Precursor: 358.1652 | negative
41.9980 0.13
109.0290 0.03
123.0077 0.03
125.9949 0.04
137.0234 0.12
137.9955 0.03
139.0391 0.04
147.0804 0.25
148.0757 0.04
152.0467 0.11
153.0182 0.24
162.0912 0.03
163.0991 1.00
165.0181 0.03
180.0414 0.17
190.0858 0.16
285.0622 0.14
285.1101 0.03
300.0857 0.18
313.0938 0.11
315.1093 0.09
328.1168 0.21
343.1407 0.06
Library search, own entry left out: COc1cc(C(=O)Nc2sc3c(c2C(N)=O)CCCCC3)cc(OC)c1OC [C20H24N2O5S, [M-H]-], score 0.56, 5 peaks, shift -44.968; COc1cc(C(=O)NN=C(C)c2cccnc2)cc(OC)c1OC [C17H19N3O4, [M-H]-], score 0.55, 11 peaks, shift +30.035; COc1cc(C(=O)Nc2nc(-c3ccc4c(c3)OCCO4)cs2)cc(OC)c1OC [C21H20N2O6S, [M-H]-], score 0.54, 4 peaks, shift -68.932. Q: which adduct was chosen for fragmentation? [M-H]-. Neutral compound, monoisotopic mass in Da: 359.1733. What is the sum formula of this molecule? C20H25NO5. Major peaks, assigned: 328.1168 C18H18NO5-; 315.1093 C17H17NO5-; 300.0857 C16H14NO5-; 190.0858 C11H12NO2-; 180.0414 C9H8O4-; 152.0467 C8H8O3-; 147.0804 C10H11O-; 41.9980 CNO-. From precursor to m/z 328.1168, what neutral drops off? C2H6. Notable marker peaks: 41.9980 = cyanate. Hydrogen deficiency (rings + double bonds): 9. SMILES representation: COc1cc(C(=O)Nc2cc(C)c(O)cc2C(C)C)cc(OC)c1OC. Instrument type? Orbitrap ID-X. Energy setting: 45% (normalized).
